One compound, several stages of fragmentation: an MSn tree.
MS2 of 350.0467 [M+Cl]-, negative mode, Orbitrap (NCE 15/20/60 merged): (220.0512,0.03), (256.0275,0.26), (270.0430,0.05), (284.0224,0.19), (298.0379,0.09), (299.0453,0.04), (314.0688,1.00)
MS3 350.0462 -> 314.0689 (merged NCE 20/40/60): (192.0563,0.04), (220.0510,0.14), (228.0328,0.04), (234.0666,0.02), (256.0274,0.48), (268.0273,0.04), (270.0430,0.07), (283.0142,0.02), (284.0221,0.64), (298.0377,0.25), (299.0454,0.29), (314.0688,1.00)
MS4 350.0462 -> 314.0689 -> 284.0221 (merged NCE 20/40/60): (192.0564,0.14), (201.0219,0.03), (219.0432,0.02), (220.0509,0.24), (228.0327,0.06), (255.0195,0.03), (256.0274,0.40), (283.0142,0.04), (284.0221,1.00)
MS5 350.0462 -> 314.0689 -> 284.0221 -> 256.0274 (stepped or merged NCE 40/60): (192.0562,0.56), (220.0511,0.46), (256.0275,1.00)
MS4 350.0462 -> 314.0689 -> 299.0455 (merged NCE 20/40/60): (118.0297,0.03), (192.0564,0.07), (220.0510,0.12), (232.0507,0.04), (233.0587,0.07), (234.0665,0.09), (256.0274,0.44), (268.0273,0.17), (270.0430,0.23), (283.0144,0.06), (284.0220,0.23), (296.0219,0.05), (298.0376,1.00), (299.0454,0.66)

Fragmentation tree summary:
C16H14Cl2N3O2- -(ClH)-> C16H13ClN3O2- -(C2H6)-> C14H7ClN3O2- -(CO)-> C13H7ClN3O-
C16H14Cl2N3O2- -(ClH)-> C16H13ClN3O2- -(CH3)-> C15H10ClN3O2-
- Write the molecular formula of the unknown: C16H14ClN3O2
- Annotation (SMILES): COc1cc2ncnc(Nc3cccc(Cl)c3)c2cc1OC
- Which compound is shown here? Tyrphostin
